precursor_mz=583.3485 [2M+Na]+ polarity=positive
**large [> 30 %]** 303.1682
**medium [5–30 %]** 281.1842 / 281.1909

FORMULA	C15H24N2O3
PRECURSOR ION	C30H48N4NaO6+
INSTRUMENT	Bruker timsTOF Pro 2
COLLISION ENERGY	20 eV
CCS	245.8
